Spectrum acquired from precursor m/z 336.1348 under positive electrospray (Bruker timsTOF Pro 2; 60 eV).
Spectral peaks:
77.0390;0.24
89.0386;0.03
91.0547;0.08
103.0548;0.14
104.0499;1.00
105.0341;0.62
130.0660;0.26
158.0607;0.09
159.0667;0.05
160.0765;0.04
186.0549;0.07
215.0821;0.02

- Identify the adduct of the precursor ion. [M+H]+
- Predicted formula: C19H17N3O3
- What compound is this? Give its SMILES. Cc1nc(-c2ccccc2)oc1C(=O)NCC(=O)Nc1ccccc1
- What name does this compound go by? 2-[(4-methyl-2-phenyl-1,3-oxazol-5-yl)formamido]-N-phenylacetamide
